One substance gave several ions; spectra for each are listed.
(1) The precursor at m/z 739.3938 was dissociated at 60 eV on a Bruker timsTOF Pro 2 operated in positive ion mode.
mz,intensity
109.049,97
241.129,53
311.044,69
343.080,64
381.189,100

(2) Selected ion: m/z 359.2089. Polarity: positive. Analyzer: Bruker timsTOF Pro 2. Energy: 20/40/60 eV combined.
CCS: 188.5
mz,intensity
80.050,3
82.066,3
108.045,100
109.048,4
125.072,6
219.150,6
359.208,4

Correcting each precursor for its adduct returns 358.2023 from 739.3938 as [2M+Na]+, 358.2016 from 359.2089 as [M+H]+.
{"formula": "C19H26N4O3", "fragments": "from the [M+H]+ precursor, 219.150 C13H19N2O+, 125.072 C6H9N2O+, 108.045 C6H6NO+, 82.066 C5H8N+, 80.050 C5H6N+", "name": "1-methyl-N-{1-[5-(oxolan-2-yl)-1,2,4-oxadiazol-3-yl]cycloheptyl}-1H-pyrrole-3-carboxamide", "smiles": "Cn1ccc(C(=O)NC2(c3noc(C4CCCO4)n3)CCCCCC2)c1"}
